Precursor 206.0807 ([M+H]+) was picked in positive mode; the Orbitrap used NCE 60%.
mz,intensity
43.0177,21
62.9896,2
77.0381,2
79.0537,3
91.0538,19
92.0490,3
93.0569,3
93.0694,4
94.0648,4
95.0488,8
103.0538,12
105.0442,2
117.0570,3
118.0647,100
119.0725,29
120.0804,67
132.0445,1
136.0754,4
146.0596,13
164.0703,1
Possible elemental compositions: C6H12ClN5O (+1.9 ppm), C11H11NO3 (-2.3 ppm), C5H12N5O2P (+2.7 ppm), C6H11F4NO2 (+4.1 ppm); 5 CHNOPSFCl formulas within 5 ppm. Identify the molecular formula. C11H11NO3. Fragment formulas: 120.0804 C8H10N+; 119.0725 C8H9N+; 118.0647 C8H8N+; 91.0538 C7H7+; 43.0177 C2H3O+. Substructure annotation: carboxylic acid, amide, benzene ring. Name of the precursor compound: 1-acetylindoline-5-carboxylic acid. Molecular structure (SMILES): CC(=O)N1CCc2cc(C(=O)O)ccc21.
